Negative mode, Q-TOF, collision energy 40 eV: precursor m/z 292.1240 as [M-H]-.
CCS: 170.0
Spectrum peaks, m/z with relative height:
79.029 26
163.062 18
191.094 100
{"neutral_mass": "293.1310", "candidate_formulas": "C13H19N5OS (+0.8 ppm), C10H17F2N5O3 (+4.5 ppm), C10H17F6N3 (-4.7 ppm), C9H19N5O6 (-7.7 ppm); 20 CHNOPSFCl formulas within 10 ppm", "formula": "C13H19N5OS", "fragments": "79.029 C4H3N2-", "smiles": "CC(C)c1nsc(NC2CCOC2c2nccn2C)n1"}
